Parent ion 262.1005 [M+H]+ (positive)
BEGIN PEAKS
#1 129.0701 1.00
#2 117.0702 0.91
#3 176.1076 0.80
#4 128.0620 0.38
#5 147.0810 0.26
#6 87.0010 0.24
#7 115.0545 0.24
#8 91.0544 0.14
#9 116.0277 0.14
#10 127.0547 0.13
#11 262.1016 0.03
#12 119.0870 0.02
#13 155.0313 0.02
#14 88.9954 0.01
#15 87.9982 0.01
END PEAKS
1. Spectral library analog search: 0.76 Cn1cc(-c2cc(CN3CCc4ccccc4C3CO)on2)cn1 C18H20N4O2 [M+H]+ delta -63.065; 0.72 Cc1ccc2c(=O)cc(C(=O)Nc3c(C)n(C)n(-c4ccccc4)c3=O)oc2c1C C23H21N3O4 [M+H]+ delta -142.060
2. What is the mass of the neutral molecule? 261.0936
3. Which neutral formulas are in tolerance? C13H15N3OS (-1.4 ppm), C9H18ClF2NO3 (-4.2 ppm), C12H20ClNOS (-8.4 ppm); 21 CHNOPSFCl formulas within 10 ppm
4. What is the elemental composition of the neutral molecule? C13H15N3OS
5. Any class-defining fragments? 91.0544 = benzyl/tropylium
6. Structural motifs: alcohol, secondary amine, benzene ring
7. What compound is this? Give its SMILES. OCC1(NCc2nncs2)Cc2ccccc2C1
8. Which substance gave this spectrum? (2-{[(1,3,4-thiadiazol-2-yl)methyl]amino}-2,3-dihydro-1H-inden-2-yl)methanol
9. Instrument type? Bruker timsTOF Pro 2
10. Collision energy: 20/40/60 eV combined
11. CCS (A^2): 157.8
